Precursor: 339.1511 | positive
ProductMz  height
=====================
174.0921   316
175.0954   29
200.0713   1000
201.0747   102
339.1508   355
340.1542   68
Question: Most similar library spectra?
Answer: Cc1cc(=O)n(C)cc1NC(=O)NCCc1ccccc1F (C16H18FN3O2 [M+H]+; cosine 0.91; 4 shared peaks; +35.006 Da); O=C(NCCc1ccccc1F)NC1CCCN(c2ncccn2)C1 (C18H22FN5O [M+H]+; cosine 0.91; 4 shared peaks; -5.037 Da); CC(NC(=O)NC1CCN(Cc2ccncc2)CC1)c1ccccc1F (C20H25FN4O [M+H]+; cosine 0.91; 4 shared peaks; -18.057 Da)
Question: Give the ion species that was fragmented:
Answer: [M+H]+
Question: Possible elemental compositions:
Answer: C13H19FN8S (+0.2 ppm), C20H19FN2O2 (+2.3 ppm), C20H22N2OS (-4.3 ppm), C15H28ClO4P (+7.2 ppm), C18H18F4N2 (+9.5 ppm); 53 CHNOPSFCl formulas within 10 ppm
Question: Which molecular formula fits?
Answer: C20H19FN2O2
Question: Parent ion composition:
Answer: C20H20FN2O2+
Question: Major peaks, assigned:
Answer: 200.0713 C12H10NO2+
Question: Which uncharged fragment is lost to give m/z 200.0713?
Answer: C8H10FN
Question: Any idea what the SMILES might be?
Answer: COc1ccccc1-c1c[nH]cc1C(=O)NCCc1cccc(F)c1
Question: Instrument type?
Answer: Bruker timsTOF Pro 2
Question: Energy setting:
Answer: 20 eV
Question: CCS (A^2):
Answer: 178.8
